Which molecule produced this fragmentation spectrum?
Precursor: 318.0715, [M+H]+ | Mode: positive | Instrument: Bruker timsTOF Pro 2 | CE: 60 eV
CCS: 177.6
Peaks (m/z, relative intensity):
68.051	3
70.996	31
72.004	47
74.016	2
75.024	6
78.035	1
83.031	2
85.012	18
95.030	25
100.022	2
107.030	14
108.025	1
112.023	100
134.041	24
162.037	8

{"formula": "C15H12FN3O2S", "smiles": "Cc1csc(CNC(=O)c2cc(-c3cccc(F)c3)no2)n1"}
